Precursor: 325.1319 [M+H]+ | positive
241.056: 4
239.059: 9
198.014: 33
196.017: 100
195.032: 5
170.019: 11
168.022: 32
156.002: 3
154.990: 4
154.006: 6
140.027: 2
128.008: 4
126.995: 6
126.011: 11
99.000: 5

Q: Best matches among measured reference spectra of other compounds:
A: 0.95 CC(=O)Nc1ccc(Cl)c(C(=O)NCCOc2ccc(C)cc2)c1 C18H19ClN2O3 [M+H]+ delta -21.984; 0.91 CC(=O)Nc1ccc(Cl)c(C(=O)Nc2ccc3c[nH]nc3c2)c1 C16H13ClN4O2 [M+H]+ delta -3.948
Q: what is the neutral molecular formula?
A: C16H21ClN2O3
Q: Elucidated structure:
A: COCCN(CC1CC1)C(=O)c1cc(NC(C)=O)ccc1Cl
Q: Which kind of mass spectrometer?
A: Bruker timsTOF Pro 2
Q: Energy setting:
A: 40 eV
Q: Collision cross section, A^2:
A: 172.3
